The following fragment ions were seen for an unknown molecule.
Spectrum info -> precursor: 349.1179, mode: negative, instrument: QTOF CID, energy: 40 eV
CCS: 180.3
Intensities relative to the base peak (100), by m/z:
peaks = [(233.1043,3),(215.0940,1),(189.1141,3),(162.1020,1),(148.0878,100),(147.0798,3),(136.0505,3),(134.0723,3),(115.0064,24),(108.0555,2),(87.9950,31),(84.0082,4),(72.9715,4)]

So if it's [M-H]-, the molecule itself is 349.1179 + 1.0073 = 350.1252 Da.
89 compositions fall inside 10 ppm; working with C15H19ClN6O2 (-1.8 ppm; RDBE 9).
Given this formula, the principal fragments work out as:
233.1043 C11H13N4O2-, loss of C4H5ClN2
148.0878 C8H10N3-, loss of C7H8ClN3O2
134.0723 C7H8N3-, loss of C8H10ClN3O2
115.0064 C4H4ClN2-, loss of C11H14N4O2
84.0082 C3H2NO2-, loss of C12H16ClN5
Fragmentation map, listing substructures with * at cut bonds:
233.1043 *C(=O)NCC1CCC(c2nc(C3CC3)n[nH]2)O1
148.0878 *CCC(*)c1nc(C2CC2)n[nH]1
134.0723 *CC(*)c1nc(C2CC2)n[nH]1
115.0064 *c1c(Cl)cnn1C
Match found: C15H19ClN6O2 / Cn1ncc(Cl)c1C(=O)NCC1CCC(c2nc(C3CC3)n[nH]2)O1
